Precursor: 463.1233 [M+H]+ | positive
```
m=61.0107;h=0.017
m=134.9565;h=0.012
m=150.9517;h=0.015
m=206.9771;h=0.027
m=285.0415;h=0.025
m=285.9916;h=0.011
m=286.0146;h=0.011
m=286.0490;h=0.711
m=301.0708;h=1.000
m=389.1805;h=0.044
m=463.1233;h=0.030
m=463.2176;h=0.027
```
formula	C22H22O11
class	Isoflavonoids
np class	Shikimates and Phenylpropanoids; Isoflavonoids
smiles	COc1c(OC2OC(CO)C(O)C(O)C2O)cc2occ(-c3ccc(O)cc3)c(=O)c2c1O
name	Tectoridin
main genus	Iris
instrument	Orbitrap ID-X
collision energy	NCE 15/20/60 merged
